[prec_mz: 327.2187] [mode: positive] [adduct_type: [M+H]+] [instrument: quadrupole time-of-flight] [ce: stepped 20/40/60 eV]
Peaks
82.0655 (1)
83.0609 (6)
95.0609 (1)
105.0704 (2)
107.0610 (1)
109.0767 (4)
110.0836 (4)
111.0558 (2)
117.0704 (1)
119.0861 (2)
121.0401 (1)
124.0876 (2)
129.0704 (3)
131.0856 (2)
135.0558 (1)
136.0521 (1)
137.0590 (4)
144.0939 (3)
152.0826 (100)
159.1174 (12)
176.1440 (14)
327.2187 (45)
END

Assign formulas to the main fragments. 176.1440 C12H18N+, 159.1174 C12H15+, 152.0826 C7H10N3O+. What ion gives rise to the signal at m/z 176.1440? C12H18N+. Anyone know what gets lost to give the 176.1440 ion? C7H9N3O. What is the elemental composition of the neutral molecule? C19H26N4O. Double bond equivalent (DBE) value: 9. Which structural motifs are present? urea, benzene ring, pyrrolidine, pyrazole. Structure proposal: Cc1ccc(C)c(C2CCCN2C(=O)Nc2c(C)nn(C)c2C)c1.
